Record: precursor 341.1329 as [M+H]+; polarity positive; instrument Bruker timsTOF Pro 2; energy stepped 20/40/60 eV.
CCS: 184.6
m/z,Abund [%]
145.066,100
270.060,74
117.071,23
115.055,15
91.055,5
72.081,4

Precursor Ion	C19H21N2O2S+
Fragments	270.060 C15H12NO2S+, 145.066 C10H9O+, 117.071 C9H9+
Diagnostic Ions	91.055 = benzyl/tropylium
Formula	C19H20N2O2S
Rdbe	11
Groups	amide, benzene ring, thiophene
Smiles	CN(C(=O)c1ccsc1NC(=O)c1ccc2c(c1)CCC2)C1CC1
